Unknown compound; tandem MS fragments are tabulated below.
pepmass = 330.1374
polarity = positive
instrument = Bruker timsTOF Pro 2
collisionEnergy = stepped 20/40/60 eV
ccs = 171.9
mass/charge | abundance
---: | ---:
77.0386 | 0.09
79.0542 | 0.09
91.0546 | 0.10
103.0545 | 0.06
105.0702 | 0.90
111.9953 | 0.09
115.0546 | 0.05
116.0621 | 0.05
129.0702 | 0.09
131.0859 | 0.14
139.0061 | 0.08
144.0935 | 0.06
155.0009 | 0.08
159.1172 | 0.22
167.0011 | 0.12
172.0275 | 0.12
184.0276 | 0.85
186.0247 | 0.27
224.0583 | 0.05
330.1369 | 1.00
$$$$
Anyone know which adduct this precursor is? [M+H]+
Formula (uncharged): C18H20ClN3O
Which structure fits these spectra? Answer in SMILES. Cc1ccc(CC2CCCN2c2ncc(C(N)=O)cc2Cl)cc1
